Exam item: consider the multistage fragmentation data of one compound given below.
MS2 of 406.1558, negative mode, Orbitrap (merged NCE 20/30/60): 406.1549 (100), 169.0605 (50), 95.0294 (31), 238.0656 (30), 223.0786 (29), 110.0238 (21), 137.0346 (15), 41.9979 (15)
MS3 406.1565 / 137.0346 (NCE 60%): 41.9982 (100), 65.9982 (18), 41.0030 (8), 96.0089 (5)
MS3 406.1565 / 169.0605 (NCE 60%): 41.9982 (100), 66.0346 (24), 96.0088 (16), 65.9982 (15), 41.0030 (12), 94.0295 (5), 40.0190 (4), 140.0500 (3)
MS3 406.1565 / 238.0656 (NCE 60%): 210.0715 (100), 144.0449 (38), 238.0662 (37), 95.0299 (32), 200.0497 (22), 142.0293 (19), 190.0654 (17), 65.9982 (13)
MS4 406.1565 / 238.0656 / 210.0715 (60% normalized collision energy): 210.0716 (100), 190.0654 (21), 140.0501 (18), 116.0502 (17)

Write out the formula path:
C23H21FN3O3-, minus C17H16FNO gives C6H5N2O2-
C23H21FN3O3-, minus C16H12FN gives C7H9N2O3-
Adduct	[M-H]-
Formula	C23H22FN3O3
Smiles	c1ccc2[nH]cc(C(CNC(=O)CCc3cc(OC)no3)c3ccc(F)cc3)c2c1
